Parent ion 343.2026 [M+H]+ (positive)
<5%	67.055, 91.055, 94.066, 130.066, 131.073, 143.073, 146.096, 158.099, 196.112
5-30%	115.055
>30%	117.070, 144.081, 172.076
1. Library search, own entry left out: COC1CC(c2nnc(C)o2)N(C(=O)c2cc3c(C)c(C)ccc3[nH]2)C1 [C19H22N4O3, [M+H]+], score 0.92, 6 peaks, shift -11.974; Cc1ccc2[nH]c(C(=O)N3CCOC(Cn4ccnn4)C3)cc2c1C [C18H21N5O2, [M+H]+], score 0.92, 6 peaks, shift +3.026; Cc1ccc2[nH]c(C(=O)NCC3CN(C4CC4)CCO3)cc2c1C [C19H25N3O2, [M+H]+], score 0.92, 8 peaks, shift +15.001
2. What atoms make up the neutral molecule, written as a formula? C20H26N2O3
3. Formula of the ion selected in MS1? C20H27N2O3+
4. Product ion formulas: 172.076 C11H10NO+; 144.081 C10H10N+; 131.073 C9H9N+; 115.055 C9H7+; 91.055 C7H7+
5. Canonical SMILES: Cc1ccc2[nH]c(C(=O)N3CC(C)OC4(CCOCC4)C3)cc2c1C
6. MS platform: Bruker timsTOF Pro 2
7. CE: 60 eV
8. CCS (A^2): 187.8
